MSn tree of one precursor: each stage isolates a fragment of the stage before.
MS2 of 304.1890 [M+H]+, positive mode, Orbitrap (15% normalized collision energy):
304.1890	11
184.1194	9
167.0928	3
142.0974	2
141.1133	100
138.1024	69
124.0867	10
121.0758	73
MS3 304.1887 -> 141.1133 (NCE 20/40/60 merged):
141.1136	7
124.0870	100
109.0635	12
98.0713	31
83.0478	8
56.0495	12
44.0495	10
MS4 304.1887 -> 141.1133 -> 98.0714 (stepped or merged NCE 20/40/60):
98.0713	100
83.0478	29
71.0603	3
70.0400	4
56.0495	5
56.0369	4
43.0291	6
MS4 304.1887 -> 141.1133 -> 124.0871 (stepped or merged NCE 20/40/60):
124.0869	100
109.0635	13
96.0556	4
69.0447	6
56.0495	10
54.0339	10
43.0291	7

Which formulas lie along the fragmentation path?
C14H22N7O+ -(C8H9N3O)-> C6H13N4+ -(C2H5N)-> C4H8N3+
C14H22N7O+ -(C8H9N3O)-> C6H13N4+ -(H3N)-> C6H10N3+
Neutral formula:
C14H21N7O
Predicted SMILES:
C1Cc2cn[nH]c2C(NC(=O)NC(C)c2n[nH]c(CC)n2)C1
